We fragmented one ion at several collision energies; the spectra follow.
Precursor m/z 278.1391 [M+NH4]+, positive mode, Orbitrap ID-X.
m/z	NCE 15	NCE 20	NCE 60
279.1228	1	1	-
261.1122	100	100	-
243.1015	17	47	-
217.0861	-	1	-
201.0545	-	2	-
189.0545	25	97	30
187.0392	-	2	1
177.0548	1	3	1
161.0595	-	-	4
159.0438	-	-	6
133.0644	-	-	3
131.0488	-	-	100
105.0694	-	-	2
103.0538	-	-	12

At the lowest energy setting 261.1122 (C15H17O4+) is the base peak; at the highest, 131.0488 (C9H7O+) is.
Which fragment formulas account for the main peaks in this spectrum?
261.1122 C15H17O4+; 243.1015 C15H15O3+; 189.0545 C11H9O3+; 131.0488 C9H7O+; 103.0538 C8H7+
Formula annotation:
C15H16O4
Based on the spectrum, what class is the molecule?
Coumarins and derivatives
Annotation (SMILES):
COc1ccc2ccc(=O)oc2c1CC(=O)C(C)C
Putative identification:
Isomeranzin
Known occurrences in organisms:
Murraya paniculata, Triphasia trifolia, Murraya exotica, Citrus wilsonii, among others
